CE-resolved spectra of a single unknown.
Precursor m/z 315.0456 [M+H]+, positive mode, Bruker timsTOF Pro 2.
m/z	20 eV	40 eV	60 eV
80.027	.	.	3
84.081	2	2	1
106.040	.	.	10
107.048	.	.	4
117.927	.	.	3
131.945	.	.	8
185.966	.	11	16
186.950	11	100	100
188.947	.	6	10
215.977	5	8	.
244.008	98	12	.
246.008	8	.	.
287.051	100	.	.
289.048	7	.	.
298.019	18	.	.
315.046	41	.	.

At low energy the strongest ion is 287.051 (C10H16BrN4O+), but at high energy 186.950 (C5H4BrN2O+) outgrows it.
Question: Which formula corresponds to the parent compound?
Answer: C11H15BrN4O2
Question: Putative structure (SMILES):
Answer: O=C1NCCCN(C(=O)c2[nH]nc(C)c2Br)C1C
